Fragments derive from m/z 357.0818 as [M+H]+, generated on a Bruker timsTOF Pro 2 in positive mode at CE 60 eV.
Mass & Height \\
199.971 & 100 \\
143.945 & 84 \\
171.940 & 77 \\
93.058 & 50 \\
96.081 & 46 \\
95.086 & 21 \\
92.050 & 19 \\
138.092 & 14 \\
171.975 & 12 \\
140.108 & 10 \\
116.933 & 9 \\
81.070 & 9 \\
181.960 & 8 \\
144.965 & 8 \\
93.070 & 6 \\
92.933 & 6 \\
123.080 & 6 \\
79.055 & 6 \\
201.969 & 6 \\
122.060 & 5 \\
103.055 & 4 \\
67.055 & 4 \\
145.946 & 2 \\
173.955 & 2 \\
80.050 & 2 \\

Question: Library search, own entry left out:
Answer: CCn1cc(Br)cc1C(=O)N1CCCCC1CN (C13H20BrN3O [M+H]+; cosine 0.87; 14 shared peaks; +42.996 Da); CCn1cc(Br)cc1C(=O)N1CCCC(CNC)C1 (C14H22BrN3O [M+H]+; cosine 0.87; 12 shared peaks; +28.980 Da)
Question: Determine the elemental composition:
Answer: C15H21BrN2O3
Question: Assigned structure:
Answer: CCn1cc(Br)cc1C(=O)N1CCCC(CCC(=O)O)C1
Question: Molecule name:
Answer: 3-[1-(4-bromo-1-ethyl-1H-pyrrole-2-carbonyl)piperidin-3-yl]propanoic acid
